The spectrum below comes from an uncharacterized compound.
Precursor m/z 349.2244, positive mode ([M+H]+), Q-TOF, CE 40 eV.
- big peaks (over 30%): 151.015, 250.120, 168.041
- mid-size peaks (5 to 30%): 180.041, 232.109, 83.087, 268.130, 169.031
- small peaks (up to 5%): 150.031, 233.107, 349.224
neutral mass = 348.2161
precursor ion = C18H29N4O3+
fragments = 250.120 C12H16N3O3+; 168.041 C6H6N3O3+; 151.015 C6H3N2O3+
formula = C18H28N4O3
rdbe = 7
groups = amide, phenol, pyrrolidine, pyrazole
smiles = Cn1nc(C(=O)N2CCCC2(C)C)c(O)c1C(=O)N1CCCC1(C)C
